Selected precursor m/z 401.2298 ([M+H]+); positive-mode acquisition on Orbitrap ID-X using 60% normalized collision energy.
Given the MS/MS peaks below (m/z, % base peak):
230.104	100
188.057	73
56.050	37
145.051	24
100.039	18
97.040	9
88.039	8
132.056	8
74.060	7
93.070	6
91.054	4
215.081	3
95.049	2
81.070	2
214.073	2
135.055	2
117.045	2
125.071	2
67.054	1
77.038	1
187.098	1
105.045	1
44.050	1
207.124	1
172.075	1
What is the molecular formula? C20H28N6O3. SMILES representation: C1COCCC12CCN(C(=O)Nc1cc(C(C)C)nn1-c1ncccn1)CCO2.
